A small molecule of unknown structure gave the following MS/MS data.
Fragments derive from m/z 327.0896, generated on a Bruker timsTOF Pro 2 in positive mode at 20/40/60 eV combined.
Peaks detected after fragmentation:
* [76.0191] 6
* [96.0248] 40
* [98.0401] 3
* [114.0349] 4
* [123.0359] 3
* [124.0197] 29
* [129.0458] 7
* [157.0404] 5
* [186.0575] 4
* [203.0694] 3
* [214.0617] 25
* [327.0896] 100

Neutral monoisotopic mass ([M+H]+): 327.0896 - 1.0073 = 326.0823 Da
formula_candidates=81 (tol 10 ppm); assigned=C16H11FN4O3; error=+2.5 ppm; rdbe=13
Breaking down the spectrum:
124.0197 C6H3FNO+, loss of C10H9N3O2
96.0248 C5H3FN+, loss of C11H9N3O3
Structure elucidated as O=C(Nc1[nH]ncc1-c1ccc2c(c1)OCO2)c1cncc(F)c1; its formula is C16H11FN4O3.
